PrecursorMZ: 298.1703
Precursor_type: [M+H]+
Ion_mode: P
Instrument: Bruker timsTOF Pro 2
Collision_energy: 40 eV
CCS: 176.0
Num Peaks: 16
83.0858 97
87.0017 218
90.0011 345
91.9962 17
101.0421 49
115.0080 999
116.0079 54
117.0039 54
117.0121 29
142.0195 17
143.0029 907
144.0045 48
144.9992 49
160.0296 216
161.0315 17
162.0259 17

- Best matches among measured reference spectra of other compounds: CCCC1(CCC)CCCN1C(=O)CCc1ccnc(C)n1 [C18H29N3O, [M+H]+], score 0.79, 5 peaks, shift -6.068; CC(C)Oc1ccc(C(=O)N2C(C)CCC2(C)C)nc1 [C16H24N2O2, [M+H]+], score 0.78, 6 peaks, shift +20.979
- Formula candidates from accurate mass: C13H23N5OS (+2.3 ppm), C11H25FN3O3P (+4.3 ppm), C15H21F2N3O (-7.6 ppm), C14H24N3O2P (+8.1 ppm); 19 CHNOPSFCl formulas within 10 ppm
- Determine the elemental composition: C13H23N5OS
- Groups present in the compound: amide; thioether
- Canonical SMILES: c1(SCC(=O)NC(C)(C)C)nnnn1C1CCCCC1
